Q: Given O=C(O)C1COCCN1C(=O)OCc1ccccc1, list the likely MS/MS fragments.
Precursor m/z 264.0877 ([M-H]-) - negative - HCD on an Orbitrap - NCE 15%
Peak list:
156.0293 100 C6H6NO4-; 68.0500 19 C4H6N-; 264.0867 17 C13H14NO5-; 112.0397 13 C5H6NO2-; 107.0496 4 C7H7O-; 190.0863 3 C11H12NO2-
